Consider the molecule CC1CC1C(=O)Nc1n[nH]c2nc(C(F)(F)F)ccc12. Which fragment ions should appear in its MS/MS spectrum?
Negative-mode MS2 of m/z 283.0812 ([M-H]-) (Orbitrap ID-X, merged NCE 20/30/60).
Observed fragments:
STRONG, above 30% of base peak: [201.0388 [C7H4F3N4-]; 283.0805 [C12H10F3N4O-]]
MEDIUM, 5-30%: [116.0253 [C6H2N3-]; 146.0223; 186.0282 [C7H3F3N3-]]
WEAK, below 5%: [133.0205; 154.0219; 181.0332 [C7H3F2N4-]]
